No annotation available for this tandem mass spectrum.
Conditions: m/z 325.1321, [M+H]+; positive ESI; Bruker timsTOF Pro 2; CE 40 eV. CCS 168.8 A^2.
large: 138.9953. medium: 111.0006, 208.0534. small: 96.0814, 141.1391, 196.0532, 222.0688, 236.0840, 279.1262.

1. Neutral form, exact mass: 324.1241
2. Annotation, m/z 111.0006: C6H4Cl+
3. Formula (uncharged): C16H21ClN2O3
4. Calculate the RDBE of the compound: 7
5. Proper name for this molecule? 2-[4-(2-chlorobenzoyl)-1,4-diazepan-1-yl]butanoic acid
6. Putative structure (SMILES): CCC(C(=O)O)N1CCCN(C(=O)c2ccccc2Cl)CC1
